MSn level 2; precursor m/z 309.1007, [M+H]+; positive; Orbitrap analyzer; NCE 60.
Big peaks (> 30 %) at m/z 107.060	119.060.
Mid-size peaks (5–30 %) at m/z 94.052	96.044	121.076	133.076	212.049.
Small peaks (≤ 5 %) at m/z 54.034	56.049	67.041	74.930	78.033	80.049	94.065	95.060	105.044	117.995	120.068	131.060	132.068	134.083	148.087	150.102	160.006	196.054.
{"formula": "C13H16N4O3S", "groups": "aniline nitrogen, sulfonamide, pyridine", "smiles": "Cc1noc(C)c1S(=O)(=O)NC1CN(c2ccccn2)C1"}
